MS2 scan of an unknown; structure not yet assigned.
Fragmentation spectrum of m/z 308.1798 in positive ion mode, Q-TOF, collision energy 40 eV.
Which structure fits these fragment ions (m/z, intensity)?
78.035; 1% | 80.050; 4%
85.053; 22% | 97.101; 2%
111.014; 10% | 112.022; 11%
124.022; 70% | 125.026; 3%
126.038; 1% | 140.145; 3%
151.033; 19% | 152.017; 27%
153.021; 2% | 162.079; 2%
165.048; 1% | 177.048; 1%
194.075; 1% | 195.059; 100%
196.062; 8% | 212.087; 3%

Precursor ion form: [M+H]+
Monoisotopic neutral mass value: 307.1718
Parent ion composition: C16H26N3OS+
Propose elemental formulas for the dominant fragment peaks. 195.059 C9H11N2OS+, 152.017 C7H6NOS+, 151.033 C7H7N2S+, 124.022 C6H6NS+, 112.022 C5H6NS+, 111.014 C5H5NS+, 85.053 C4H7NO+, 80.050 C5H6N+
Label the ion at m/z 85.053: C4H7NO+
So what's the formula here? C16H25N3OS
Hydrogen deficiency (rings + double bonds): 6
Please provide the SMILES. O=C(CSc1ccncc1)NCCNC1CCCCCC1
